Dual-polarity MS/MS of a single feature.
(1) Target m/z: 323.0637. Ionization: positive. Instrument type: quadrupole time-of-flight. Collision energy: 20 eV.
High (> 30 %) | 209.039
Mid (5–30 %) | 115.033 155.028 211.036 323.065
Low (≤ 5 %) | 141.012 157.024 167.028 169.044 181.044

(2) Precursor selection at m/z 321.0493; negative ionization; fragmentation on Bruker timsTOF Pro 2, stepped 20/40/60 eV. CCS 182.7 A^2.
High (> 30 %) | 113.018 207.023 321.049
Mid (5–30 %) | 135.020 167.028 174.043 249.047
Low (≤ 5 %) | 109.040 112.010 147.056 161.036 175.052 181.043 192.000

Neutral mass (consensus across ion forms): 322.0564 from 323.0637 as [M+H]+, 322.0566 from 321.0493 as [M-H]-
FORMULA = C13H14N4O2S2
FRAGMENTS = from the [M-H]- precursor, 207.023 C9H7N2O2S-; 192.000 C8H4N2O2S-; 167.028 C7H7N2OS-; 113.018 C4H5N2S-; 109.040 C5H5N2O-
SMILES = Cc1cnc(NC(=O)C2CC2C(=O)Nc2ncc(C)s2)s1
